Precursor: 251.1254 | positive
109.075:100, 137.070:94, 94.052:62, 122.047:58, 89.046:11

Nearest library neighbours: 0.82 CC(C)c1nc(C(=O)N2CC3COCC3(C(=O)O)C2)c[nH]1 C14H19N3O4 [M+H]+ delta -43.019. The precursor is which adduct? [M+H]+. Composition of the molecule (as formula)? C10H14N6O2. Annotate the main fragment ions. 137.070 C7H9N2O+; 109.075 C6H9N2+; 94.052 C5H6N2+. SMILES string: CCc1nn(C)cc1C(=O)Nc1n[nH]c(OC)n1. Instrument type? Bruker timsTOF Pro 2. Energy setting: 60 eV. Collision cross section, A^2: 156.0.
